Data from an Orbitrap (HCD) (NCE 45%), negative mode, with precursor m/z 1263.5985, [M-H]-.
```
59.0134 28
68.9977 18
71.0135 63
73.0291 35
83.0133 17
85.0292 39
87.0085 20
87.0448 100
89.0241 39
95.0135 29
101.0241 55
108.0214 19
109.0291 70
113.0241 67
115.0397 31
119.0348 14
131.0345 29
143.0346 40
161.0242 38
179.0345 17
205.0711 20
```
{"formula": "C60H96O28", "diagnostic_ions": "113.0241 = hexuronic-acid or hexose ring fragment; 59.0134 = acetate or sugar cross-ring ion", "class": "Terpene glycosides", "groups": "carboxylic acid, ester, alcohol, glycoside", "smiles": "CC(=O)OC1C(OC(=O)C(C)C)C2(CO)C(CC1(C)C)C1=CCC3C4(C)CCC(OC5OC(C)C(OC6OC(C(=O)O)C(O)C(OC7OC(CO)C(O)C(O)C7OC7OC(CO)C(O)C(O)C7O)C6O)C(O)C5O)C(C)(C)C4CCC3(C)C1(C)C(O)C2O"}
